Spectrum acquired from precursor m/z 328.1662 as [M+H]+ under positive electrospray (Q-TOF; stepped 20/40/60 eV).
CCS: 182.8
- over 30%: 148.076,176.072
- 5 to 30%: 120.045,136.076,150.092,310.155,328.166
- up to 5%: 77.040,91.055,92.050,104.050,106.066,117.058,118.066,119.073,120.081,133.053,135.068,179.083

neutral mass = 327.1583
precursor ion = C18H22N3O3+
formula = C18H21N3O3
smiles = c1ccc(C(CO)CNC(=O)c2ccc3c(c2)N(C)CCO3)cn1
